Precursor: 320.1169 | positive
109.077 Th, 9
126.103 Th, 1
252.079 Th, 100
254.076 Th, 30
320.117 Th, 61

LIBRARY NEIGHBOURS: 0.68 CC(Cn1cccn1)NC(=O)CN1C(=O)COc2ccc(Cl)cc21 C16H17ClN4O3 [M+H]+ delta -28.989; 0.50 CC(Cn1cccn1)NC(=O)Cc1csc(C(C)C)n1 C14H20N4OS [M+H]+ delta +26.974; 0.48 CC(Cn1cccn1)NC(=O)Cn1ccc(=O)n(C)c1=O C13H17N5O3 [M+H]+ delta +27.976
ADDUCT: [M+H]+
FORMULA: C16H18ClN3O2
PRECURSOR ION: C16H19ClN3O2+
SMILES: O=C(NCCCn1cccn1)C1COc2ccc(Cl)cc2C1
INSTRUMENT: Bruker timsTOF Pro 2
COLLISION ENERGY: 20 eV
CCS: 170.2
